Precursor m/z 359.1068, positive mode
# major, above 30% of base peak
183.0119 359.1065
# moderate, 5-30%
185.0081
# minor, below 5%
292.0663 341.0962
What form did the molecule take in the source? [M+H]+
Chemical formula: C18H18N2O4S
Note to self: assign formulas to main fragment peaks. 341.0962 C18H17N2O3S+, 183.0119 C8H7O3S+
Tentative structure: CS(=O)(=O)c1cccc(C(=O)Nc2cccc(OCCCC#N)c2)c1
Instrument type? Bruker timsTOF Pro 2
CE: 20 eV
CCS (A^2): 188.2
